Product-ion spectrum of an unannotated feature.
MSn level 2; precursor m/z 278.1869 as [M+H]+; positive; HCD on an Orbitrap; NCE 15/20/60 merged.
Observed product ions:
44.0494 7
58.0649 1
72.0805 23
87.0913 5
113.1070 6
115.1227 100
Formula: C15H23N3O2
Smiles: CCN1CCN(C(=O)NCCc2ccc(O)cc2)CC1
